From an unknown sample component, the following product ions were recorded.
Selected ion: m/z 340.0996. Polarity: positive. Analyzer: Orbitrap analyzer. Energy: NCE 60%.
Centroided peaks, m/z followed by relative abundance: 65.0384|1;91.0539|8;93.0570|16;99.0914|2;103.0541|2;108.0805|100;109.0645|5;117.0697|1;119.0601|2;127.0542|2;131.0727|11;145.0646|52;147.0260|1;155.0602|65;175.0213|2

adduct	[M+H]+
formula	C19H17NO3S
smiles	Cc1cccc(NC(=O)CS(=O)(=O)c2ccc3ccccc3c2)c1
